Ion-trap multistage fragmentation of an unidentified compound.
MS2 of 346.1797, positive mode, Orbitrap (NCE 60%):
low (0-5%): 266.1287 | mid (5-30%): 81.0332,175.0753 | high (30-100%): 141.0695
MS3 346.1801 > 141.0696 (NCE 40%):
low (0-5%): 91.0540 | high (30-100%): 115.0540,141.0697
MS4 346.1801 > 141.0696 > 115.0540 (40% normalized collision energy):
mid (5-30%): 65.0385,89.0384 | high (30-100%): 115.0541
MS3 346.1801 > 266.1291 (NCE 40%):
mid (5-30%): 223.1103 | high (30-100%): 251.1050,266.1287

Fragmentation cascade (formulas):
C23H24NO2+ -(C12H15NO2)-> C11H9+ -(C2H2)-> C9H7+
Q: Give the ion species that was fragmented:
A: [M+H]+
Q: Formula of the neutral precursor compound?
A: C23H23NO2
Q: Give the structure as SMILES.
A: CN(Cc1cccc2ccccc12)C(=O)c1ccc2c(c1)CC(C)(C)O2
